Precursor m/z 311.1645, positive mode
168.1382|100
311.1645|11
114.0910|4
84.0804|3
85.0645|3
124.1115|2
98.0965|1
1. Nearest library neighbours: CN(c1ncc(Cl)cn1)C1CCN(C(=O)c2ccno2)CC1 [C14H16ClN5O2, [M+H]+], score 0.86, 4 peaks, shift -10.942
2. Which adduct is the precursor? [M+H]+
3. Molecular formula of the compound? C15H23ClN4O
4. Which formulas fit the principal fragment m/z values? 168.1382 C10H18NO+; 114.0910 C6H12NO+
5. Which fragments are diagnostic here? 84.0804 = tetrahydropyridinium (piperidine type)
6. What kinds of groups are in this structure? tertiary amine, piperidine, pyrimidine, aryl chloride
7. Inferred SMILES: CN(c1ncc(Cl)cn1)C1CCN(CC2CCCO2)CC1
8. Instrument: Orbitrap ID-X
9. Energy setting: NCE 30
